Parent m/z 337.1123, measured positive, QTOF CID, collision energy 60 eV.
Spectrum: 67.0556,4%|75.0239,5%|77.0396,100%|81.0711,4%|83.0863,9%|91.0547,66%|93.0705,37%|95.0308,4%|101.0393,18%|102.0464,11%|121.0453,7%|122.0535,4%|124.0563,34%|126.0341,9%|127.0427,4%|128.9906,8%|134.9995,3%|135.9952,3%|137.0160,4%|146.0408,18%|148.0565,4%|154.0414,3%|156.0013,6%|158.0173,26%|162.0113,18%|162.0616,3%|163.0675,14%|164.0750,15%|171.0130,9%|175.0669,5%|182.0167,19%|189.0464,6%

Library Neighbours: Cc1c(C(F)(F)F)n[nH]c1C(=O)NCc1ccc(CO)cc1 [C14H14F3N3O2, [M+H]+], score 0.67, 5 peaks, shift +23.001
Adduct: [M+H]+
Formula: C17H18ClFN2O2
Fragments: 164.0750 C9H9FN2+; 163.0675 C9H8FN2+; 91.0547 C7H7+
Groups: benzene ring; aryl fluoride; aryl chloride
Smiles: Fc1cccc(Cl)c1CCc1noc(C23CCCC2OCC3)n1
